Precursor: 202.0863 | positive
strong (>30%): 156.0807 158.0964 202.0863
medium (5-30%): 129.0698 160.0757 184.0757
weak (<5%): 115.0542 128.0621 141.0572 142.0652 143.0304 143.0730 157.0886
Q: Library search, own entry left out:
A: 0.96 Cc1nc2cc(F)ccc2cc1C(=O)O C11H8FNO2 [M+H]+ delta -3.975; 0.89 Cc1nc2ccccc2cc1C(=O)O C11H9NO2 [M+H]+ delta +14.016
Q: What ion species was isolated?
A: [M+H]+
Q: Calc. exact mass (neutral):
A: 201.0790
Q: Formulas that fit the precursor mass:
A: C12H11NO2 (+0.2 ppm), C5H11N7S (-3.2 ppm), C7H14F3NS (-4.4 ppm); 5 CHNOPSFCl formulas within 5 ppm
Q: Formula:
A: C12H11NO2
Q: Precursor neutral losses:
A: H2O (water) to 184.0757, CO2 (carbon dioxide) to 158.0964, CH2O2 (formic acid (or H2O + CO)) to 156.0807
Q: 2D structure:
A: Cc1ccc2cc(C(=O)O)c(C)nc2c1
Q: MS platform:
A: Orbitrap ID-X
Q: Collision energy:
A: NCE 45
